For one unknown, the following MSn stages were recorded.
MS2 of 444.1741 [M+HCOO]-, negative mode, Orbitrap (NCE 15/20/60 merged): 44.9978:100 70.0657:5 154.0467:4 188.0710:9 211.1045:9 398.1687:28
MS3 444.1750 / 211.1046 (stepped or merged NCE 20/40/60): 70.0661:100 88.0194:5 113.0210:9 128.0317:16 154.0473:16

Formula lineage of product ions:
C23H24F2N3O4-, minus C12H11NO4 gives C11H13F2N2-
FORMULA	C22H23F2N3O2
SMILES	CN1CC(C(=O)N2CCCN(c3ccc(F)c(F)c3)CC2)c2ccccc2C1=O
